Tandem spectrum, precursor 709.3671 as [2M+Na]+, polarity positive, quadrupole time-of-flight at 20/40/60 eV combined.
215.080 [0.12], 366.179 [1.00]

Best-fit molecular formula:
C19H25N3O3
Identify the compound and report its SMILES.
COc1cc(CNC(=O)c2c(C)nc(C(C)(C)C)[nH]c2=O)ccc1C
Name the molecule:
2-tert-butyl-N-[(3-methoxy-4-methylphenyl)methyl]-4-methyl-6-oxo-1,6-dihydropyrimidine-5-carboxamide
